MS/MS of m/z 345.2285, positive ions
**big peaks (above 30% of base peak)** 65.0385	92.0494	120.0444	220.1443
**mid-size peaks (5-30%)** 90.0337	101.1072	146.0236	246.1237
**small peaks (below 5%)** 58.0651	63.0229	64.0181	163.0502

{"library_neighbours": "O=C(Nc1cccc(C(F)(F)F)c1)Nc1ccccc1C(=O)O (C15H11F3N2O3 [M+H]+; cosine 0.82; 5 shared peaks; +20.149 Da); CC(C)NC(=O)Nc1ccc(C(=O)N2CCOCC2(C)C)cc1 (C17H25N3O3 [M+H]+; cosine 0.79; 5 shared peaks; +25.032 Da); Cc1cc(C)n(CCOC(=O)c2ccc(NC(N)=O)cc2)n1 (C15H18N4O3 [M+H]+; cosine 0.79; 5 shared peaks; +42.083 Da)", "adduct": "[M+H]+", "candidate_formulas": "C19H28N4O2 (0.0 ppm), C9H26F2N10O2 (+1.2 ppm), C19H36OS2 (+1.4 ppm), C18H32O6 (+3.9 ppm); 14 CHNOPSFCl formulas within 5 ppm", "formula": "C19H28N4O2", "precursor_ion": "C19H29N4O2+", "fragments": "220.1443 C12H18N3O+; 120.0444 C7H6NO+; 92.0494 C6H6N+", "smiles": "CN1CCN(C(=O)c2ccccc2NC(=O)NC2CCCCC2)CC1", "instrument": "Orbitrap ID-X, MSn scans merged into one pseudo-MS2", "collision_energy": "stepped or merged NCE 15/20/30/40/60"}
